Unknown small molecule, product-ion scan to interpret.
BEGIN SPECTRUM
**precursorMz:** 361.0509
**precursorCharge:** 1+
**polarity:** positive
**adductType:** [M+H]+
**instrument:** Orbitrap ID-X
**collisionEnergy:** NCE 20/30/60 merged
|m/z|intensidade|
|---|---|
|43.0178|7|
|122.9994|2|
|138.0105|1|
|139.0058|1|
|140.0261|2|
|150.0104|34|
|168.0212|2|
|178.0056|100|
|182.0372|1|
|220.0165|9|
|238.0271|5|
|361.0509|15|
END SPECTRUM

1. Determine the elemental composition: C18H14Cl2N2O2
2. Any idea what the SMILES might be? Cc1onc(-c2ccccc2Cl)c1C(=O)N(C)c1ccc(Cl)cc1
3. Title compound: TGR5 Receptor Agonist
